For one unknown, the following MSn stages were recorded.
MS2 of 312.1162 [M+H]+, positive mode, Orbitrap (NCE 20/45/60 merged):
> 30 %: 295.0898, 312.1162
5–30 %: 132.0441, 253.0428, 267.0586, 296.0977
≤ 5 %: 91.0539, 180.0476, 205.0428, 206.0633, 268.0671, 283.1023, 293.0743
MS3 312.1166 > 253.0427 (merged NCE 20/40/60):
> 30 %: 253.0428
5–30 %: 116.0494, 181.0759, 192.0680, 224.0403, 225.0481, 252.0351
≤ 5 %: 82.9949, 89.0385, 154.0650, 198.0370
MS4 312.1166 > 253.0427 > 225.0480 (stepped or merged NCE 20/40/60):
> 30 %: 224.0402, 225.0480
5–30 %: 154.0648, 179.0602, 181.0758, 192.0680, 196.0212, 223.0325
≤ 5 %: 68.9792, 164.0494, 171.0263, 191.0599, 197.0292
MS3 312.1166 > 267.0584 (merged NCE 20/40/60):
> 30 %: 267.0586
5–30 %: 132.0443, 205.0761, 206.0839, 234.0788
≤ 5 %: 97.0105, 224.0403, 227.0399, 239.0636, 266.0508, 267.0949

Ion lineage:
C17H18N3OS+ -(C3H9N)-> C14H9N2OS+ -(CO)-> C13H9N2S+
C17H18N3OS+ -(C2H7N)-> C15H11N2OS+
Q: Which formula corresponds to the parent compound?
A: C17H17N3OS
Q: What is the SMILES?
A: Nn1c(Cc2ccccc2)nc2sc3c(c2c1=O)CCCC3
